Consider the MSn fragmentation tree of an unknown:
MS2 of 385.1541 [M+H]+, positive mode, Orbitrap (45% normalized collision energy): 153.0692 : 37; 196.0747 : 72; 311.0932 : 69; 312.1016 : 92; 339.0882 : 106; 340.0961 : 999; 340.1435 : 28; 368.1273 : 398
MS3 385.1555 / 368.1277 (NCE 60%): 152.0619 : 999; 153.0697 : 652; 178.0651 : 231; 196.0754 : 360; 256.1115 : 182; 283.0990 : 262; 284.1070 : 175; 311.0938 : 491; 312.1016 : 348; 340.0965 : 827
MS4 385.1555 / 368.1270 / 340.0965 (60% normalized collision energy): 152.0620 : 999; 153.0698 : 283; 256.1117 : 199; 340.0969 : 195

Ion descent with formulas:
C24H21N2O3+, minus H3N gives C24H18NO3+, minus C2H4 gives C22H14NO3+
{"formula": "C24H20N2O3", "smiles": "CCOc1cccc2cc(C(N)=O)c(=Nc3ccc(-c4ccccc4)cc3)oc12"}
